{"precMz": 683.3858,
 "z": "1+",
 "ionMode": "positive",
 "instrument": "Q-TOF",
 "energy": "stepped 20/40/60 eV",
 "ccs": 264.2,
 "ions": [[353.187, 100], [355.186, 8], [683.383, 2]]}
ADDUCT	[2M+Na]+
FORMULA	C16H30N2O3S
